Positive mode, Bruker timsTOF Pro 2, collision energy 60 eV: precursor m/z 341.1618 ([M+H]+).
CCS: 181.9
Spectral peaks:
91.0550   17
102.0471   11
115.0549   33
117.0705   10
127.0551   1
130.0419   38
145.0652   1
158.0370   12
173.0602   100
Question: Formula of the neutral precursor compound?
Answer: C18H20N4O3
Question: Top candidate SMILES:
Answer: n1(C2CCN(C(=O)c3coc4ccc(CC)cc34)CC2)cn[nH]c1=O
Question: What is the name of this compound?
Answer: 4-[1-(5-ethyl-1-benzofuran-3-carbonyl)piperidin-4-yl]-4,5-dihydro-1H-1,2,4-triazol-5-one
